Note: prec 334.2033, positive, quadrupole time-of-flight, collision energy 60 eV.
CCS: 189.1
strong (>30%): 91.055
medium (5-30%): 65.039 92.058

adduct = [M+H]+
formula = C20H23N5
fragments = 91.055 C7H7+; 65.039 C5H5+
smiles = CC12CN(Cc3ccccc3)CC1(C)CN(c1cnc(C#N)cn1)C2
